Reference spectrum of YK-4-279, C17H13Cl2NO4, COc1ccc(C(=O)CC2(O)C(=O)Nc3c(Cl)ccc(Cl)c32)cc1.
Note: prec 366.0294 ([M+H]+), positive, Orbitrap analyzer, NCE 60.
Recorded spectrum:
Ion m/z;int
77.0385;0.03
79.0541;0.03
92.0255;0.04
95.0490;0.15
125.0596;0.14
135.0440;1.00
215.9620;0.02
